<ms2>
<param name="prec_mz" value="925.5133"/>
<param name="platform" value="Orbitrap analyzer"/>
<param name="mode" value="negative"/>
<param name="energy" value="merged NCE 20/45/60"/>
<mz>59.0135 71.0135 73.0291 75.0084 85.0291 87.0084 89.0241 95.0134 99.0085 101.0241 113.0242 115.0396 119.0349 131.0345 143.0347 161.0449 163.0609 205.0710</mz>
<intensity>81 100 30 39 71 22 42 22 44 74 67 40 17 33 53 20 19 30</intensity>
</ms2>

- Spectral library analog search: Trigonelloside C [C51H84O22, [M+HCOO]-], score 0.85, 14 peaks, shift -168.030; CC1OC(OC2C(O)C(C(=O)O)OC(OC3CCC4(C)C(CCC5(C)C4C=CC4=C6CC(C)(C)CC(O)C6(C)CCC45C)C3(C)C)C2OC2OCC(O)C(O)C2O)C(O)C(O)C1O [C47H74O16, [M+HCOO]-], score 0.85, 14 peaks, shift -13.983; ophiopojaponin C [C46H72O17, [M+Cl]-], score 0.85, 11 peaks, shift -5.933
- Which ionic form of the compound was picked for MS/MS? [M-H]-
- Anyone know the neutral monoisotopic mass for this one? 926.5239
- Formula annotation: C48H78O17
- Fragment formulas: 143.0347 C6H7O4-; 113.0242 C5H5O3-; 101.0241 C4H5O3-; 99.0085 C4H3O3-; 89.0241 C3H5O3-; 85.0291 C4H5O2-; 71.0135 C3H3O2-; 59.0135 C2H3O2-
- Which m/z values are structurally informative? 113.0242 = hexuronic-acid or hexose ring fragment, 59.0135 = acetate or sugar cross-ring ion
- What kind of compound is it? Lipids and lipid-like molecules > Prenol lipids > Terpene glycosides
- Biosynthetic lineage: Terpenoids > Triterpenoids
- Substructure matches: carboxylic acid, alcohol, glycoside
- SMILES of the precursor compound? CC1OC(OC2C(OC3C(OC4CCC5(C)C(CCC6(C)C5CC=C5C7CC(C)(C)CC(O)C7(C)CCC56C)C4(C)C)OC(C(=O)O)C(O)C3O)OC(CO)C(O)C2O)C(O)C(O)C1O
- Exam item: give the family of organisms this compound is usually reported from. Fabaceae
